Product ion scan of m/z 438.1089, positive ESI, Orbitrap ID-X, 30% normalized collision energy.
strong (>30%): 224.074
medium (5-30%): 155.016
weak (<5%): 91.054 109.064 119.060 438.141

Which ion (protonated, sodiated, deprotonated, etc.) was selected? [M+H]+
Neutral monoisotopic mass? 437.1021
Identify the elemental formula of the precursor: C20H19F3N3O3S+
Q: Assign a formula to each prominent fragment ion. 224.074 C11H14NO2S+, 155.016 C7H7O2S+, 91.054 C7H7+
What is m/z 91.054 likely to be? C7H7+
To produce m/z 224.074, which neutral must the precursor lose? C9H5F3N2O
Deduce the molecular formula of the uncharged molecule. C20H18F3N3O3S
Total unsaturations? 12
Which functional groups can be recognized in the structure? sulfonamide, benzene ring, pyrrolidine, trifluoromethyl
Give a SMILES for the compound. Cc1cccc(S(=O)(=O)N2CCCC2c2nc(-c3cccc(C(F)(F)F)c3)no2)c1
Name: 5-[1-(3-METHYLBENZENESULFONYL)PYRROLIDIN-2-YL]-3-[3-(TRIFLUOROMETHYL)PHENYL]-1,2,4-OXADIAZOLE
